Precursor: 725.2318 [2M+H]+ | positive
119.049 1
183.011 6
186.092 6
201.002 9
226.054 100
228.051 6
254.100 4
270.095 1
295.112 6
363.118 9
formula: C15H20F2N2O4S
smiles: CCNS(=O)(=O)c1ccc(C)c(C(=O)N2CCC(OC(F)F)C2)c1
name: 3-[(3S)-3-(difluoromethoxy)pyrrolidine-1-carbonyl]-N-ethyl-4-methylbenzene-1-sulfonamide
instrument: Bruker timsTOF Pro 2
collision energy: 60 eV
ccs: 246.6
